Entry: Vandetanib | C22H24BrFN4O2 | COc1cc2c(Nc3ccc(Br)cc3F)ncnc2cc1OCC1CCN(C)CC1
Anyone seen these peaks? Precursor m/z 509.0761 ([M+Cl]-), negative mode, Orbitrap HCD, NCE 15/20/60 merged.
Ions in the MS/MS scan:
ABUNDANT: 473.0978 / 325.9555 / 78.9183 / 339.9716 / 297.9607 / 311.9766. LESS ABUNDANT: 269.9662 / 453.0918 / 261.0533 / 340.9790 / 233.0576 / 326.9650.
